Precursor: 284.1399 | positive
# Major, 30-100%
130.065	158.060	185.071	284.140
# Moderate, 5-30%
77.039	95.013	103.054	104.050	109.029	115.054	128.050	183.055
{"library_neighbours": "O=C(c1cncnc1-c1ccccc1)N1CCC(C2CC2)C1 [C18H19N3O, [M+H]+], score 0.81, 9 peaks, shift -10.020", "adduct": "[M+H]+", "candidate_formulas": "C10H23Cl2N5 (-1.5 ppm), C16H17N3O2 (+1.9 ppm), C9H14FN9O (+7.4 ppm); 21 CHNOPSFCl formulas within 10 ppm", "formula": "C16H17N3O2", "groups": "amide, benzene ring, morpholine, pyrimidine", "smiles": "CC1CN(C(=O)c2cncnc2-c2ccccc2)CCO1", "instrument": "Bruker timsTOF Pro 2", "collision_energy": "stepped 20/40/60 eV", "ccs": "166.9"}
